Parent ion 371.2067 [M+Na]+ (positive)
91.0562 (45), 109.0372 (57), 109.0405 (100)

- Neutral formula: C18H28N4O3
- Marker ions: 91.0562 = benzyl/tropylium
- Compound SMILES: CCOc1ccccc1CN1CCN(C(=O)CNC(=O)NC)C(C)C1
- MS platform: Bruker timsTOF Pro 2
- CE: 60 eV
- CCS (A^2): 267.5
